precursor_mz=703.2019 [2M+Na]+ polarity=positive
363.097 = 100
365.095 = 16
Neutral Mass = 340.1057
Formula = C16H18F2N2O2S
Rdbe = 8
Instrument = Bruker timsTOF Pro 2
Collision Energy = 60 eV
Ccs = 248.3
